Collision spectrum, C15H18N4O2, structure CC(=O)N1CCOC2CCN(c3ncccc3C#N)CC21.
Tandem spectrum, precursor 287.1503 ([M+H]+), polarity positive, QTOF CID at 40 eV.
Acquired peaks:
86.061 10 "C4H8NO+" | 100.076 26 "C5H10NO+" | 112.076 12 "C6H10NO+" | 114.092 10 "C6H12NO+" | 126.092 30 "C7H12NO+" | 132.056 43 "C7H6N3+" | 158.072 12 "C9H8N3+" | 172.088 26 "C10H10N3+" | 183.080 12 | 184.088 100 "C11H10N3+" | 202.098 59 "C11H12N3O+" | 245.140 78 "C13H17N4O+"
CCS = 160.5
